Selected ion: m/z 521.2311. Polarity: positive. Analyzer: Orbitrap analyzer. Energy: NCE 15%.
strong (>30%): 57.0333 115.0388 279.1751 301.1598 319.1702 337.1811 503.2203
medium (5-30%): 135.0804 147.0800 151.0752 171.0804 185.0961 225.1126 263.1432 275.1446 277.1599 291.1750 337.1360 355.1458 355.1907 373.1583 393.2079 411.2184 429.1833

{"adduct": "[M+H]+", "formula": "C28H37ClO7", "class": "Pregnane steroids", "smiles": "CCC(=O)OCC(=O)C1(OC(=O)CC)C(C)CC2C3CCC4=CC(=O)C=CC4(C)C3(Cl)C(O)CC21C", "name": "Beclomethasone dipropionate"}
